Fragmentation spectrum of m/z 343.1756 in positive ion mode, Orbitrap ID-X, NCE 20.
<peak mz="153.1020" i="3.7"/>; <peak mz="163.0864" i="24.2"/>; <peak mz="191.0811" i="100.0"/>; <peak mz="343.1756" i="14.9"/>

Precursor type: [M+H]+
Determine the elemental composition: C18H22N4O3
Deduce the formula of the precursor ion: C18H23N4O3+
Can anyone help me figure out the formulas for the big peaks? 191.0811 C10H11N2O2+; 163.0864 C9H11N2O+; 153.1020 C8H13N2O+
Can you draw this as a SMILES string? N(Cc1ccnc(OCC)c1)C(=O)C(C)n1nc(C2CC2)ccc1=O
